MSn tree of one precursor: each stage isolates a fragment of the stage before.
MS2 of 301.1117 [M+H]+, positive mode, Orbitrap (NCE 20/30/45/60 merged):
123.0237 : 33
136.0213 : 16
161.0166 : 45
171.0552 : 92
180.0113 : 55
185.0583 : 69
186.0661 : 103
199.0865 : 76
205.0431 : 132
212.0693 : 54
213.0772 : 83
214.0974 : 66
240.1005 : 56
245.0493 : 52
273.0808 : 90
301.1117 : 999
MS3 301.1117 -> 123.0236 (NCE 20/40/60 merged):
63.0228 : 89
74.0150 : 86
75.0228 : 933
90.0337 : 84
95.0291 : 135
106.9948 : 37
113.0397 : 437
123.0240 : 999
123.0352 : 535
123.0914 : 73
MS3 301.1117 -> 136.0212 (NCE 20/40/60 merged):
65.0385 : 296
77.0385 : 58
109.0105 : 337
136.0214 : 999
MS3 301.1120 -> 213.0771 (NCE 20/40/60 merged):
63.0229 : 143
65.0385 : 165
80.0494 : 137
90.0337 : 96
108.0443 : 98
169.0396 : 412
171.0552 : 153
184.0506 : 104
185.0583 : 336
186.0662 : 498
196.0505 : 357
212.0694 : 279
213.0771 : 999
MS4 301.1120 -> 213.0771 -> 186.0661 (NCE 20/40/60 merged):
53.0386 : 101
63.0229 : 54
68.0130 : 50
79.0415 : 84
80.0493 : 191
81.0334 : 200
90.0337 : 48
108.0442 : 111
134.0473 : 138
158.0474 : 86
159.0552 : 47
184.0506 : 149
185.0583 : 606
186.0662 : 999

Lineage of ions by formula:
C15H17N4OS+ -(C4H8S)-> C11H9N4O+ -(CHN)-> C10H8N3O+
Question: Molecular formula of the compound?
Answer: C15H16N4OS
Question: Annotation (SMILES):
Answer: CCOc1ccc(-c2ccc3nnc(SCC)n3n2)cc1
